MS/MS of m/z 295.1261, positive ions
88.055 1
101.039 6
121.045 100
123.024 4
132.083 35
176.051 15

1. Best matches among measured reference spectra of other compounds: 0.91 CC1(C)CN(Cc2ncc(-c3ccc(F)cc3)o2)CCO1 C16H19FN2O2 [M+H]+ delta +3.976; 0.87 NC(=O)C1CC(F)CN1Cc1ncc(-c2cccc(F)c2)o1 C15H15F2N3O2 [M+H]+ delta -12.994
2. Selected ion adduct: [M+H]+
3. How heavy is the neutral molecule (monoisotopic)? 294.1180
4. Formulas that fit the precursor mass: C10H14N8O3 (-0.2 ppm), C8H16F2N8S (+0.5 ppm), C15H16F2N2O2 (+2.9 ppm); 31 CHNOPSFCl formulas within 10 ppm
5. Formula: C15H16F2N2O2
6. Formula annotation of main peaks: 132.083 C6H11FNO+
7. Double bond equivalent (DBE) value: 8
8. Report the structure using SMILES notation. OCC1CC(F)CN1Cc1ncc(-c2ccc(F)cc2)o1
9. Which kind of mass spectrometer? Bruker timsTOF Pro 2
10. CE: 40 eV
11. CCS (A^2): 168.8
